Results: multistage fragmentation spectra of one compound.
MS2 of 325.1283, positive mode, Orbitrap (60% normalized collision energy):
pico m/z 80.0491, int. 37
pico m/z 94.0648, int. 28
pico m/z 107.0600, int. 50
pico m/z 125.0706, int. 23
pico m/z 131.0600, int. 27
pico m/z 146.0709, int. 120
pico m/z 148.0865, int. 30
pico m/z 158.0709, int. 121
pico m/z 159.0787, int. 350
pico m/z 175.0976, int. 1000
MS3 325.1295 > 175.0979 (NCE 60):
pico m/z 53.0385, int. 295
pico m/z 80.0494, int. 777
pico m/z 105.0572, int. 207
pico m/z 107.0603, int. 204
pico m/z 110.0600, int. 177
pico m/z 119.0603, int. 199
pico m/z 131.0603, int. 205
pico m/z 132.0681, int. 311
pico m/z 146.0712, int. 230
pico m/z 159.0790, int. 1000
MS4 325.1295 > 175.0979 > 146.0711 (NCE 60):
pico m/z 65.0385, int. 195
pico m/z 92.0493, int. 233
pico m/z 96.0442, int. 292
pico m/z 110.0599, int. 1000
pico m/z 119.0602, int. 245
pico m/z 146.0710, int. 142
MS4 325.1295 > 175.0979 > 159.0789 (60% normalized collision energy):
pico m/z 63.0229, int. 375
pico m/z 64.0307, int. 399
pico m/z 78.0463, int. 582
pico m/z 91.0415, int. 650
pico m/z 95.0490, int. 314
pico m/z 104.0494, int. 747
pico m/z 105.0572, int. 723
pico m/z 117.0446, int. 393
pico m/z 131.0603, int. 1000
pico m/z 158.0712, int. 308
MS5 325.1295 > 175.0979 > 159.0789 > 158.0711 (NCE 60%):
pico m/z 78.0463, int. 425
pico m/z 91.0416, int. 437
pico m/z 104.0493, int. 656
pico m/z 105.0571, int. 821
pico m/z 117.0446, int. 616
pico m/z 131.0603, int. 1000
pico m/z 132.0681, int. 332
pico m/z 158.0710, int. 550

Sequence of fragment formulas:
C17H17N4O3+ -(C8H6O3)-> C9H11N4+ -(CH3N)-> C8H8N3+
C17H17N4O3+ -(C8H6O3)-> C9H11N4+ -(H2N)-> C9H9N3+ -(H)-> C9H8N3+
Adduct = [M+H]+
Formula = C17H16N4O3
Smiles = N(Cc1ccc(-n2ccnc2)nc1)C(=O)c1cc(OC)ccc1O
